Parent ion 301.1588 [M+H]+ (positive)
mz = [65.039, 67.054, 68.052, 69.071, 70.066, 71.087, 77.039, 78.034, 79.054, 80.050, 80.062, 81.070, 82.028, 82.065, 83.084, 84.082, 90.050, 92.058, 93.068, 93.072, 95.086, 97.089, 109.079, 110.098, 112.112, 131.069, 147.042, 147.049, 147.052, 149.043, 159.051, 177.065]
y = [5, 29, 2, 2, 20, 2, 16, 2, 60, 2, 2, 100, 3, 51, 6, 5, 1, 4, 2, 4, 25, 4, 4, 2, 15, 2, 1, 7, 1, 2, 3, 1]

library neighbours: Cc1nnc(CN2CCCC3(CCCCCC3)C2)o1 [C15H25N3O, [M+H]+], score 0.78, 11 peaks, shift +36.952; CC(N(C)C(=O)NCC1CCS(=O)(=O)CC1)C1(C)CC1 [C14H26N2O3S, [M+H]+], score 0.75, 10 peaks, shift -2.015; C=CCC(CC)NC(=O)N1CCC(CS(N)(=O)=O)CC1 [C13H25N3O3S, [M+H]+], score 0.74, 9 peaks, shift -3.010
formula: C14H24N2O3S
fragments: 112.112 C7H14N+, 95.086 C7H11+, 82.065 C5H8N+, 81.070 C6H9+, 79.054 C6H7+, 77.039 C6H5+, 70.066 C4H8N+, 67.054 C5H7+
smiles: O=C(NCC1CCS(=O)(=O)CC1)NCC1(C2CC2)CC1
name: 3-({[1,1'-bi(cyclopropane)]-1-yl}methyl)-1-[(1,1-dioxo-1lambda6-thian-4-yl)methyl]urea
instrument: Bruker timsTOF Pro 2
collision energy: 60 eV
ccs: 170.2
